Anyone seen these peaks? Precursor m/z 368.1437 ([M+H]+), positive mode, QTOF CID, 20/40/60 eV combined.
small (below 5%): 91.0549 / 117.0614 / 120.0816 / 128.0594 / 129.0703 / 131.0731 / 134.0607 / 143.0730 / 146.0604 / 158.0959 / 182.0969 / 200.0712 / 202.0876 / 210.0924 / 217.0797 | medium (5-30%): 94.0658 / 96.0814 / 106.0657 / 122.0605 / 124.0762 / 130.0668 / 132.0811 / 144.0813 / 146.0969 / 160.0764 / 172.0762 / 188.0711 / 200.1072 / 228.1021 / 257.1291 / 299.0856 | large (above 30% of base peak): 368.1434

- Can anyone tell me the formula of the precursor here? C20H22N3O2S+
- Assigned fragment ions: 299.0856 C16H15N2O2S+; 257.1291 C15H17N2O2+; 228.1021 C14H14NO2+; 188.0711 C11H10NO2+; 172.0762 C11H10NO+; 146.0969 C10H12N+; 122.0605 C7H8NO+; 96.0814 C6H10N+
- Single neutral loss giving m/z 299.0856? C4H7N
- So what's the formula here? C20H21N3O2S
- Translate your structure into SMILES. O=C(Nc1cccc(CSc2ccccn2)c1)C1CC(=O)N(C2CC2)C1
